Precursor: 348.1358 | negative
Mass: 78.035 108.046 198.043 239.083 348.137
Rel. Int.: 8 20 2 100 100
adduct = [M-H]-
candidate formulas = C20H19N3O3 (+1.2 ppm), C8H19F4N9S (+3.0 ppm), C10H17F6N7 (-5.4 ppm), C13H24FN5OS2 (+7.0 ppm); 64 CHNOPSFCl formulas within 10 ppm
formula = C20H19N3O3
fragments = 239.083 C14H11N2O2-; 108.046 C6H6NO-; 78.035 C5H4N-
smiles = O=C(c1cccc2ccc(O)nc12)N1CCC(OCc2ccncc2)C1
instrument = Bruker timsTOF Pro 2
collision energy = 20 eV
ccs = 182.2
